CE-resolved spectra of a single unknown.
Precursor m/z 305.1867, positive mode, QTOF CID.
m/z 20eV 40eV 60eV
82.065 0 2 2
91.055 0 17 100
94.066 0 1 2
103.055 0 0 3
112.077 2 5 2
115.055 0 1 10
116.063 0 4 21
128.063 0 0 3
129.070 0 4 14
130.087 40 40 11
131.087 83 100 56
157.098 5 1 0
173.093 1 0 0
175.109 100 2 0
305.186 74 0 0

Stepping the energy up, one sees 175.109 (C7H15N2O3+) lose its lead to 91.055 (C7H7+).
So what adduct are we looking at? [M+H]+. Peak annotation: 175.109 C7H15N2O3+, 131.087 C10H11+, 130.087 C6H12NO2+, 129.070 C10H9+, 116.063 C9H8+, 91.055 C7H7+. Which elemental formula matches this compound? C17H24N2O3. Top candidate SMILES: O=C(CN1CC(O)CC1CO)NC1CCCc2ccccc21. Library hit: 2-[4-hydroxy-2-(hydroxymethyl)pyrrolidin-1-yl]-N-(1,2,3,4-tetrahydronaphthalen-1-yl)acetamide.
